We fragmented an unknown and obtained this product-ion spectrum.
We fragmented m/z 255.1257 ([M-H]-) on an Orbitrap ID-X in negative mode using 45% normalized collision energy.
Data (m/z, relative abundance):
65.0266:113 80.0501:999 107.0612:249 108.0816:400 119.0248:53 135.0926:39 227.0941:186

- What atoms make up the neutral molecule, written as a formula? C14H16N4O
- Assigned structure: O=C(Nc1ccncc1)c1c(C2CCC2)cnn1C
